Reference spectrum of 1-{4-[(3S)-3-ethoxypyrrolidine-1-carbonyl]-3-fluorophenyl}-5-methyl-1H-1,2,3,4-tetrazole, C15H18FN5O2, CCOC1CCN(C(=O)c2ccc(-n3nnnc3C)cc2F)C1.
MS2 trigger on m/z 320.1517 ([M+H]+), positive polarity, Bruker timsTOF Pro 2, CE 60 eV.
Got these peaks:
mass;Height;annotation
75.022;0.05;C6H3+
81.014;0.37;
93.014;0.04;C6H2F+
95.029;0.16;C6H4F+
102.034;0.06;
108.024;0.95;C6H3FN+
109.047;0.04;C7H6F+
109.077;0.04;
122.015;0.28;
122.040;0.83;C7H5FN+
129.045;0.04;
134.027;0.05;
149.051;1.00;
163.045;0.04;
177.046;0.23;
191.073;0.05;
CCS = 188.0
